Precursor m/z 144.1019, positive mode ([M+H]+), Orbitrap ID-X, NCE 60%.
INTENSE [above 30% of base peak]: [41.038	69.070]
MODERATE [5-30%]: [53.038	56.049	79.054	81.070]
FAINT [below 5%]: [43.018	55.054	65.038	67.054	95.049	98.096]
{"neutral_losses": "C4H8O2 (C4H8O2) to 56.049", "formula": "C7H13NO2", "smiles": "NCC1(C(=O)O)CCCC1", "name": "1-(aminomethyl)cyclopentanecarboxylic acid"}
